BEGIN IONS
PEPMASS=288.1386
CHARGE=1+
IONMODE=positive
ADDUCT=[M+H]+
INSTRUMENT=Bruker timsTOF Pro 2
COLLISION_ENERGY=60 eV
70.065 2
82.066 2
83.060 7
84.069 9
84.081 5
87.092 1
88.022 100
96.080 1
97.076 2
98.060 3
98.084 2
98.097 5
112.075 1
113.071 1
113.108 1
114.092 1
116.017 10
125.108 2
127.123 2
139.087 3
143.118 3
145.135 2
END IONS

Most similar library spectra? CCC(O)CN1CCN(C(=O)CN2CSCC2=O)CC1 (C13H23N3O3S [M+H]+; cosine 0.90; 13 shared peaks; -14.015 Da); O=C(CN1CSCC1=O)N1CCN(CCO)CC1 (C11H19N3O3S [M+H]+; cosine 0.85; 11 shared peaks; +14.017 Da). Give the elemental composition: C12H21N3O3S. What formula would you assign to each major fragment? 116.017 C4H6NOS+; 98.097 C6H12N+; 88.022 C3H6NS+; 84.069 C4H8N2+; 83.060 C4H7N2+. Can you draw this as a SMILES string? CC(O)CN1CCN(C(=O)CN2CSCC2=O)CC1.
